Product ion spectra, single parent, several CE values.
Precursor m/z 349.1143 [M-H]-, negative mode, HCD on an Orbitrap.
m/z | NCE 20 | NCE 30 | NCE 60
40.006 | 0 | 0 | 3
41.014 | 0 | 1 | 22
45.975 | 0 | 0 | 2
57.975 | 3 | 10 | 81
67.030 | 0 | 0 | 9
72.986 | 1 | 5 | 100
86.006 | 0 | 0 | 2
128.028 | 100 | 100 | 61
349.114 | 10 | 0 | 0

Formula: C16H19FN4O2S
Smiles: CCc1nnc(NC(=O)NC2(c3ccc(F)cc3)CCOCC2)s1
Name: 3-(5-ethyl-1,3,4-thiadiazol-2-yl)-1-[4-(4-fluorophenyl)oxan-4-yl]urea
